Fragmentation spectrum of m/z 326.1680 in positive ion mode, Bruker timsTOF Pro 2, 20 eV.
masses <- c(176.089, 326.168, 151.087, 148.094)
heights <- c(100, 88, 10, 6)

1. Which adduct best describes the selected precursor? [M+H]+
2. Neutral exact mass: 325.1602
3. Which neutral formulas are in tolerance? C16H21F2N3O2 (+1.7 ppm), C13H28ClN3O2S (+5.1 ppm), C9H24N7O4P (-6.2 ppm); 30 CHNOPSFCl formulas within 10 ppm
4. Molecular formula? C16H21F2N3O2
5. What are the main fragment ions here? 176.089 C8H12F2NO+, 148.094 C7H12F2N+
6. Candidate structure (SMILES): C1CN(CC(F)F)CCC1C(=O)N1CC(C)Oc2ncccc21
